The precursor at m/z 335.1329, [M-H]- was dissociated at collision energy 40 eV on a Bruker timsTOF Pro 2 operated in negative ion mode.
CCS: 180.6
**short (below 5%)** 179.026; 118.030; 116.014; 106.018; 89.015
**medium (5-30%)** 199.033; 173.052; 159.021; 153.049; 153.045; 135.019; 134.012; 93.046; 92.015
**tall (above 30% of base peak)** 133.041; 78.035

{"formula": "C16H18F2N4O2", "smiles": "O=C(Nc1cccc(OCC(F)F)n1)N(C)C(C)c1ccncc1"}
